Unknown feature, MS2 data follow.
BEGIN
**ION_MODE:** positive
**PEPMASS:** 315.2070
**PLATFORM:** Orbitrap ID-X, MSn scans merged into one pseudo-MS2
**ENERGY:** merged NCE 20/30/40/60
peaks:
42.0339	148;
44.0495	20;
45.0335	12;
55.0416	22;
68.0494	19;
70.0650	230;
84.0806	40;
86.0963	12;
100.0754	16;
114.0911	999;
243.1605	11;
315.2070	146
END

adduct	[M+H]+
neutral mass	314.1994
precursor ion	C19H27N2O2+
fragments	114.0911 C6H12NO+; 84.0806 C5H10N+; 70.0650 C4H8N+; 42.0339 C2H4N+
formula	C19H26N2O2
rdbe	8
groups	amide, tertiary amine, benzene ring, morpholine
smiles	CC(C(=O)Nc1c2c(cc3c1CCC3)CCC2)N1CCOCC1
